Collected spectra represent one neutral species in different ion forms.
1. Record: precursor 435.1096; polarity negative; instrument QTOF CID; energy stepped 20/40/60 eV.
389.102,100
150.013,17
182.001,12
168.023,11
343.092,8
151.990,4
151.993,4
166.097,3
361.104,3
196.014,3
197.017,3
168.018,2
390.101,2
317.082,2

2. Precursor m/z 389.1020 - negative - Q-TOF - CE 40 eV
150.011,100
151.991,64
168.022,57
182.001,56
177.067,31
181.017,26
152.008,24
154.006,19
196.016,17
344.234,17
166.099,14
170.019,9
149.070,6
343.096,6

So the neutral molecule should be 390.1114 from 435.1096 as [M+HCOO]-, 390.1093 from 389.1020 as [M-H]-.
formula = C18H19ClN4O4
fragments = from the [M-H]- precursor, 182.001 C8H5ClNO2-, 177.067 C9H9N2O2-, 168.022 C8H7ClNO-, 151.991 C7H3ClNO-, 150.011 C8H5ClN-
smiles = O1CC(=O)N(CC(=O)NCCNC(=O)c2cccn2C)c2cc(Cl)ccc21
name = 2-(6-chloro-3-oxo-3,4-dihydro-2H-1,4-benzoxazin-4-yl)-N-{2-[(1-methyl-1H-pyrrol-2-yl)formamido]ethyl}acetamide
